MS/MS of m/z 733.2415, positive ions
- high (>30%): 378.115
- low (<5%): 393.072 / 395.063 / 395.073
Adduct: [2M+Na]+
Formula: C15H16F3N5O2
Instrument: Bruker timsTOF Pro 2
Collision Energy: stepped 20/40/60 eV
Ccs: 262.8
